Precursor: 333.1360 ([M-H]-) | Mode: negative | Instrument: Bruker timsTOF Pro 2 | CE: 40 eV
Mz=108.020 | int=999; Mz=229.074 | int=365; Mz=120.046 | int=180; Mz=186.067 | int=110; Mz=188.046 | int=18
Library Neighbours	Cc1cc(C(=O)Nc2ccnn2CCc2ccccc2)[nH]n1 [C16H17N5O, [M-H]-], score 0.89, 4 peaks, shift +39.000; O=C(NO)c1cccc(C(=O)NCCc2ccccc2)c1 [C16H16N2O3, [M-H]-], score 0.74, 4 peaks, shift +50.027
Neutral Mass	334.1430
Formula	C19H18N4O2
Groups	amide; benzene ring; pyrazole
Smiles	C(N)(=O)c1ccc(C(=O)Nc2ccnn2CCc2ccccc2)cc1
Name	N1-[1-(2-phenylethyl)-1H-pyrazol-5-yl]benzene-1,4-dicarboxamide
